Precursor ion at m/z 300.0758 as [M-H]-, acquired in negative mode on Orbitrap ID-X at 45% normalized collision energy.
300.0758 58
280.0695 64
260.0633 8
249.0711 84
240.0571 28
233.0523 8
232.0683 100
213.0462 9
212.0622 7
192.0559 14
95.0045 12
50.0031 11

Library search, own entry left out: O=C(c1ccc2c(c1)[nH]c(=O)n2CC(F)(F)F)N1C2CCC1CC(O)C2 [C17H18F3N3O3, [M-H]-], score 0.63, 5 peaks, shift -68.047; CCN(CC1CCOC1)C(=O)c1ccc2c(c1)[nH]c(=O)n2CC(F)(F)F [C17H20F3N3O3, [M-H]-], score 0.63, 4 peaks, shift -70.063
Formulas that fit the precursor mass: C11H8FN9O (-1.7 ppm), C13H11F4N3O (-2.5 ppm), C8H17F2N5OS2 (-3.9 ppm); 22 CHNOPSFCl formulas within 5 ppm
Candidate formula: C13H11F4N3O
Any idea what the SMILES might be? Cc1nc(Nc2ccc(OC(F)F)cc2)cc(C(F)F)n1
Any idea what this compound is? N-[4-(difluoromethoxy)phenyl]-6-(difluoromethyl)-2-methylpyrimidin-4-amine
